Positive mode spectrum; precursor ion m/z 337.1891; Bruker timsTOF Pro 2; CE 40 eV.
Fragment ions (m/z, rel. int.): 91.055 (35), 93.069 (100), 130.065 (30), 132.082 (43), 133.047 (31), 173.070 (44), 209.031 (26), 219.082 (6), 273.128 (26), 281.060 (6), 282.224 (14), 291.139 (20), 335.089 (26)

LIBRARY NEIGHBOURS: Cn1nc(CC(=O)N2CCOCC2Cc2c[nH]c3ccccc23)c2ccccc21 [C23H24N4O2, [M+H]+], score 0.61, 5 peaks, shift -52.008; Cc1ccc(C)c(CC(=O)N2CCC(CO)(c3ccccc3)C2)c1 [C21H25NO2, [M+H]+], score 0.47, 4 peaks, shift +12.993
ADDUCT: [M+Na]+
CANDIDATE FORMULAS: C19H26N2O2 (+1.4 ppm), C14H29F3N2S (-1.5 ppm), C9H27FN8OS (-4.4 ppm); 18 CHNOPSFCl formulas within 10 ppm
FORMULA: C19H26N2O2
GROUPS: amide, benzene ring, indole
SMILES: CCOC1CC(N(C)C(=O)c2cccc3c2ccn3C)C1(C)C
